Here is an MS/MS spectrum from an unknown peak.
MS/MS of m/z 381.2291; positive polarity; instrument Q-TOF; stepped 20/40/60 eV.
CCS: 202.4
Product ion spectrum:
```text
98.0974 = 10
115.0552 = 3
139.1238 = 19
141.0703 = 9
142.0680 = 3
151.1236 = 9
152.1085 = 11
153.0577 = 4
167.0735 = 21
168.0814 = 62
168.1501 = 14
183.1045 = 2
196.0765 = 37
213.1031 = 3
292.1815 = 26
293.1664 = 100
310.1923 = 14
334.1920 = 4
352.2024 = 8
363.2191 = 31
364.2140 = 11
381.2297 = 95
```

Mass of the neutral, [M+H]+ basis: 381.2291 - 1.0073 = 380.2218 Da
43 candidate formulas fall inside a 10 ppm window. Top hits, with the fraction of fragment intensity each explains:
C13H30FN8O2P +1.3 ppm, 70%
C22H28N4O2 +1.6 ppm, 91%
C12H26F2N10O2 +2.6 ppm, 70%
C15H25FN10O +5.6 ppm, 81%
Chosen: C22H28N4O2. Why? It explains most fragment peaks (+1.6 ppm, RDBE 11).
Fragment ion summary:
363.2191 C22H27N4O+, loss of water (H2O)
293.1664 C19H21N2O+, loss of C3H8N2O
292.1815 C19H22N3+, loss of C3H7NO2
196.0765 C13H10NO+, loss of C9H19N3O
168.0814 C12H10N+, loss of C10H19N3O2
Putative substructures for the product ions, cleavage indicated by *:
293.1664 *CC1CCCCN1C(=O)c1cncc(-c2ccc(C)cc2)c1
196.0765 *C(=O)c1cncc(-c2ccc(C)cc2)c1
168.0814 *c1cncc(-c2ccc(C)cc2)c1
Our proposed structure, Cc1ccc(-c2cncc(C(=O)N3CCCCC3CNC(=O)CCN)c2)cc1, matches the formula C22H28N4O2.
